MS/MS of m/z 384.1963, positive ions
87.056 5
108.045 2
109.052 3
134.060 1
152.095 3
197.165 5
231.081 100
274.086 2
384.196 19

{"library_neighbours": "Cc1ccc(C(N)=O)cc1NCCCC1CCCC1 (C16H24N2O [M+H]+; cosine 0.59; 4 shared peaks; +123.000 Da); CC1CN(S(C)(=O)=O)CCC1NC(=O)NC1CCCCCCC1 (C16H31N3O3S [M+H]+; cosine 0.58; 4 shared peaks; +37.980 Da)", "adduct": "[M+H]+", "neutral_mass": "383.1879", "formula": "C18H29N3O4S", "smiles": "CC1CCCC(NC(=O)NCCOc2ccc(NS(C)(=O)=O)cc2)CC1", "instrument": "Bruker timsTOF Pro 2", "collision_energy": "20/40/60 eV combined", "ccs": "187.9"}
